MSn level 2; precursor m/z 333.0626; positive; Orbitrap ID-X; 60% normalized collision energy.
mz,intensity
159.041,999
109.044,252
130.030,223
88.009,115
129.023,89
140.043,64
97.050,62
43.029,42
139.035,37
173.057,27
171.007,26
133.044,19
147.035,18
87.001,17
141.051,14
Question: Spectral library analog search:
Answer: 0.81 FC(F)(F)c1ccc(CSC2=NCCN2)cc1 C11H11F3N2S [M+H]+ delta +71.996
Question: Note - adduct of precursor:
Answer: [M+H]+
Question: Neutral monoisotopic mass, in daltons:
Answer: 332.0555
Question: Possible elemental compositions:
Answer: C14H17FO4S2 (+0.3 ppm), C12H11F3N4O2S (-0.5 ppm), C13H17Cl2F3O2 (-1.3 ppm), C13H15F2N2O2PS (-2.0 ppm); 46 CHNOPSFCl formulas within 5 ppm
Question: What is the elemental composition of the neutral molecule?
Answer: C12H11F3N4O2S
Question: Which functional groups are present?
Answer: methoxy; carbamate; thioether; benzene ring; trifluoromethyl
Question: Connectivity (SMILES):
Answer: c1c(CSc2n[nH]c(NC(=O)OC)n2)cccc1C(F)(F)F
